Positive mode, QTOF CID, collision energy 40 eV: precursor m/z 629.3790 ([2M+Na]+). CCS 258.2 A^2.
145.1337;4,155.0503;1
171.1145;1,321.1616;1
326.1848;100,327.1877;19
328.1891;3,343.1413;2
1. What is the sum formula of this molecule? C17H25N3O2
2. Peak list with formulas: 326.1848 C17H25N3NaO2+, 145.1337 C7H17N2O+
3. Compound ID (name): N-(2-{[(2,3-dihydro-1H-inden-2-yl)carbamoyl]amino}ethyl)-2,2-dimethylpropanamide
4. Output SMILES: CC(C)(C)C(=O)NCCNC(=O)NC1Cc2ccccc2C1
